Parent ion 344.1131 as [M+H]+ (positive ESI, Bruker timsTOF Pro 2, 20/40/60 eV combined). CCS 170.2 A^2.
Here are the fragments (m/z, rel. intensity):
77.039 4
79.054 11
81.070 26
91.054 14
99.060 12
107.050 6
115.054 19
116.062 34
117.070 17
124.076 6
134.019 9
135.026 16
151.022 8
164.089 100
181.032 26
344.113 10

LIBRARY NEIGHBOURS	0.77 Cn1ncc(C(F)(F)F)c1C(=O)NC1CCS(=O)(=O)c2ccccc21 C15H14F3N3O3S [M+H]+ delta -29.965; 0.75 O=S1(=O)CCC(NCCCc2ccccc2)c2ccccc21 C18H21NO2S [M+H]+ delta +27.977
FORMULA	C16H19F2NO3S
PRECURSOR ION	C16H20F2NO3S+
SMILES	O=C(NC1CCS(=O)(=O)c2ccccc21)C1(C(F)F)CCCC1
